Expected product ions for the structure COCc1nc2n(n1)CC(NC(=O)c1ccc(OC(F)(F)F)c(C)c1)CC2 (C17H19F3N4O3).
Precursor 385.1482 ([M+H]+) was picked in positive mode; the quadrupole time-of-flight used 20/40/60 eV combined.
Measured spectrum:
385.148=53
353.123=32
284.090=4
203.033=25
189.053=2
134.072=100
109.046=4
CCS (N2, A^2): 192.9
